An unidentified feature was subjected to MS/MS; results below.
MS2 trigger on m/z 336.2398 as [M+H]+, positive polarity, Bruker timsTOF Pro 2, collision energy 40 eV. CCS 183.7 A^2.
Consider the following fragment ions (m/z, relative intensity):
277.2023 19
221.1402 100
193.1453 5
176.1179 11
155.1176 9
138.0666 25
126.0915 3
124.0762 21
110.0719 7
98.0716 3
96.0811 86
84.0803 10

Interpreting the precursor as [M+H]+ gives M = 336.2398 - 1.0073, i.e. 335.2325 Da.
10 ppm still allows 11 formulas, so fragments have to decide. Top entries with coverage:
C17H29N5O2 +1.2 ppm, 100%
C12H30ClN9 +3.7 ppm, 85%
C15H28F3N5 +8.5 ppm, 95%
Formula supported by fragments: C17H29N5O2, +1.2 ppm, RDBE 6.
Fragment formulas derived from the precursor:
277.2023 C15H25N4O+, loss of C2H5NO
221.1402 C11H17N4O+, loss of C6H13NO
176.1179 C10H14N3+, loss of C7H16N2O2
155.1176 C8H15N2O+, loss of C9H15N3O
138.0666 C6H8N3O+, loss of C11H22N2O
124.0762 C7H10NO+, loss of C10H20N4O
110.0719 C5H8N3+, loss of C12H22N2O2
96.0811 C6H10N+, loss of C11H20N4O2
84.0803 C5H10N+, loss of C12H20N4O2; tetrahydropyridinium (piperidine type)
The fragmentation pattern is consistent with Cc1cc(NC(=O)CN2CCCCC2CC(N)=O)n(C(C)(C)C)n1, formula C17H29N5O2.
